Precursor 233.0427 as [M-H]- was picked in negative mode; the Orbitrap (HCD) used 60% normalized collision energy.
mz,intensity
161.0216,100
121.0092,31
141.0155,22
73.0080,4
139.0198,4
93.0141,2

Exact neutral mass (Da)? 234.0504. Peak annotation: 161.0216 C7H4F3O-; 141.0155 C7H3F2O-; 121.0092 C7H2FO-; 73.0080 C6H-. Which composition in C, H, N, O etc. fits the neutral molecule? C10H9F3O3. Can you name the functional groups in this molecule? carboxylic acid; benzene ring; trifluoromethyl. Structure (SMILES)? CC(Oc1ccc(C(F)(F)F)cc1)C(=O)O.
